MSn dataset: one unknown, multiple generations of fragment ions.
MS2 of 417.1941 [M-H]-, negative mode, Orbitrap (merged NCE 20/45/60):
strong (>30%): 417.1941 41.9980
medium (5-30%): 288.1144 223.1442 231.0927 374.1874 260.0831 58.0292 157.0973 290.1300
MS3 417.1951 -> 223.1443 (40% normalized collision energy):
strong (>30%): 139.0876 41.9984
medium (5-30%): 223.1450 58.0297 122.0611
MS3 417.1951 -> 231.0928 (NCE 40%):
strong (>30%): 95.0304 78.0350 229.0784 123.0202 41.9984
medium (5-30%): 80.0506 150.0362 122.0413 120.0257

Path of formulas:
C21H26FN4O4- -(C9H7FN2O2)-> C12H19N2O2-
Question: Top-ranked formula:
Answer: C21H27FN4O4
Question: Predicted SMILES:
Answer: O=C(CN1CCC2(CC1)NC(=O)N(Cc1ccc(F)cc1)C2=O)NCC1CCCO1
